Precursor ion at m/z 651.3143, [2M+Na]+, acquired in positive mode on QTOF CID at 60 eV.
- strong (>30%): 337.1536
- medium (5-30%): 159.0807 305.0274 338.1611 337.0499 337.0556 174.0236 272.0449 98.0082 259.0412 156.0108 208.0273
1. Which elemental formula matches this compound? C18H22N2O3
2. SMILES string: Cc1c(C(C)NC(=O)NC2C=CC(CO)C2)oc2ccccc12
